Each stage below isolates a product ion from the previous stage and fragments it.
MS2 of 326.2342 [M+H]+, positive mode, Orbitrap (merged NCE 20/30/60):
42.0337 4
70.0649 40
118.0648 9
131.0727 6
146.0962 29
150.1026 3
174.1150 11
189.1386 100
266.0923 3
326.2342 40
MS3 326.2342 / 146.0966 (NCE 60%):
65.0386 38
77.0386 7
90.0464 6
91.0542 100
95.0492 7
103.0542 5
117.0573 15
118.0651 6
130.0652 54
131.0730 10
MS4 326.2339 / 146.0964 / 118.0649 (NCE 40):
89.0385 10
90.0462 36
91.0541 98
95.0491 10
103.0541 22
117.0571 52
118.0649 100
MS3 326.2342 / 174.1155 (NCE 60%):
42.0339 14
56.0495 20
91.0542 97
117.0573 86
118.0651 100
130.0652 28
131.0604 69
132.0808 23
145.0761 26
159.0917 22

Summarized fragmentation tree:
C19H28N5+, minus C9H16N4 gives C10H12N+, minus C2H4 gives C8H8N+
C19H28N5+, minus C8H14N3 gives C11H14N2+
Candidate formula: C19H27N5. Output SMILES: Cc1ccccc1N1CCN(CCc2nnc3n2CCCC3)CC1. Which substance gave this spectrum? Dapiprazole.
